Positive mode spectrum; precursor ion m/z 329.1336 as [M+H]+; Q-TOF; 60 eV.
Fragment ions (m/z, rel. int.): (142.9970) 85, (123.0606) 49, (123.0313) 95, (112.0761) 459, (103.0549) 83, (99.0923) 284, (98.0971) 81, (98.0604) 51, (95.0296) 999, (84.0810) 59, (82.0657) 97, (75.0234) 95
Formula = C15H21FN2O3S
Groups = amide; sulfone; secondary amine; benzene ring; piperazine; aryl fluoride
Smiles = CC1CN(C(=O)C(C)S(=O)(=O)c2ccc(F)cc2)CC(C)N1
Name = 1-(3,5-dimethylpiperazin-1-yl)-2-(4-fluorobenzenesulfonyl)propan-1-one
